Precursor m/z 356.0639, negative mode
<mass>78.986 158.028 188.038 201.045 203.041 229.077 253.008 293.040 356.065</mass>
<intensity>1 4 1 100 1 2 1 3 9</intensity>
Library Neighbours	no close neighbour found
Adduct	[M-H]-
Formula	C13H13F2N5O3S
Fragments	201.045 C6H9N4O2S-
Smiles	O=C(CS(=O)(=O)Cc1nnnn1C1CC1)Nc1ccc(F)cc1F
Instrument	Bruker timsTOF Pro 2
Collision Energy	20 eV
Ccs	170.2
